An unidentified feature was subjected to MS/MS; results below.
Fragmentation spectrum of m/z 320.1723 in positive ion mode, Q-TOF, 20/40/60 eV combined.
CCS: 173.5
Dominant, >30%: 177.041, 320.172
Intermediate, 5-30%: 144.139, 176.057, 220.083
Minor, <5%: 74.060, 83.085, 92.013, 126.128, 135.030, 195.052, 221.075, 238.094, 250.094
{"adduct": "[M+H]+", "neutral_mass": "319.1644", "precursor_ion": "C15H22N5O3+", "fragments": "220.083 C9H10N5O2+, 177.041 C7H5N4O2+, 176.057 C7H6N5O+, 144.139 C8H18NO+", "formula": "C15H21N5O3", "rdbe": "8", "groups": "amide, pyrazole, pyrimidine", "name": "6-methyl-3-[6-(propan-2-yl)-1,4-oxazepane-4-carbonyl]-1H,6H,7H-pyrazolo[4,3-d]pyrimidin-7-one", "smiles": "C1C(C(C)C)COCCN1C(=O)c1n[nH]c2c(=O)n(C)cnc12"}
